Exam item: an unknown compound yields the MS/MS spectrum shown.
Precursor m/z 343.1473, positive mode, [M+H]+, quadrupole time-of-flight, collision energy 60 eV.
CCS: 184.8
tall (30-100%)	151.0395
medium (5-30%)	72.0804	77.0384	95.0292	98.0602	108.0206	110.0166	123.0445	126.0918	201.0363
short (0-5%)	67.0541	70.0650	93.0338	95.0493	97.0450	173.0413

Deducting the [M+H]+ adduct from the precursor gives 343.1473 - 1.0073 = 342.1400 Da.
Mass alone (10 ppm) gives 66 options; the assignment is C16H20F2N2O4, error +2.7 ppm, RDBE 7.
Diagnostic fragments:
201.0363 C9H7F2O3+, loss of C7H14N2O
173.0413 C8H7F2O2+, loss of C8H14N2O2
126.0918 C7H12NO+, loss of C9H9F2NO3
123.0445 C7H7O2+, loss of C9H14F2N2O2
98.0602 C5H8NO+, loss of C11H13F2NO3
77.0384 C6H5+, loss of C10H16F2N2O4; phenyl
72.0804 C4H10N+, loss of C12H11F2NO4
Substructure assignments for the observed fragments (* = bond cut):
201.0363 *C(=O)c1ccc(OC(F)F)c(OC)c1
173.0413 *c1ccc(OC(F)F)c(OC)c1
126.0918 *CCC(=O)N1CCCC1
123.0445 *Oc1ccc(*)cc1OC
The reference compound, COc1cc(C(=O)NCCC(=O)N2CCCC2)ccc1OC(F)F, has the formula C16H20F2N2O4.
